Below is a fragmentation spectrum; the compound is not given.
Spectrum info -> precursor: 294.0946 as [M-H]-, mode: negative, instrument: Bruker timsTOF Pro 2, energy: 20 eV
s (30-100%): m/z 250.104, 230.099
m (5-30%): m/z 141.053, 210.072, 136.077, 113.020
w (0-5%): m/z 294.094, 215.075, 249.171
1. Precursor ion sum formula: C15H14F2NO3-
2. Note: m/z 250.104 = C14H14F2NO-
3. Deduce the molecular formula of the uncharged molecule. C15H15F2NO3
4. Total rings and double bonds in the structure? 8
5. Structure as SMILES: CC(c1cc(F)ccc1F)N(C)Cc1ccc(C(=O)O)o1
